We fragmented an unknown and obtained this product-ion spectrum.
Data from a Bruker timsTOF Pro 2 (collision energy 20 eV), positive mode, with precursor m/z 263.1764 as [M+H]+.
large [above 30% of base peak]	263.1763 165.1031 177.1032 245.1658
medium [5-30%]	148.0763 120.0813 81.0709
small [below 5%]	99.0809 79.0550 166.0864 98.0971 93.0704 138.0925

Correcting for [M+H]+, the parent compound comes out at 263.1764 - 1.0073 = 262.1691 Da.
With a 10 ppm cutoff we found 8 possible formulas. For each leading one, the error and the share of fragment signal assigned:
C8H22N8S +1.2 ppm, 2%
C15H22N2O2 +3.8 ppm, 94%
C10H23ClN6 +7.1 ppm, 66%
C8H19FN8O +9.7 ppm, 69%
Fragment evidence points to C15H22N2O2; deviation +3.8 ppm, 6 rings plus double bonds.
Key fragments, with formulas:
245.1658 C15H21N2O+, loss of water (H2O)
177.1032 C10H13N2O+, loss of C5H10O
165.1031 C9H13N2O+, loss of C6H10O
148.0763 C9H10NO+, loss of C6H13NO
120.0813 C8H10N+, loss of C7H13NO2
99.0809 C6H11O+, loss of C9H12N2O
81.0709 C6H9+, loss of C9H14N2O2
Answer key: 2,2-dimethyl-1-[6-(propan-2-yl)pyridine-2-carbonyl]pyrrolidin-3-ol (C15H22N2O2); SMILES CC1(C)C(O)CCN1C(=O)c1cccc(C(C)C)n1
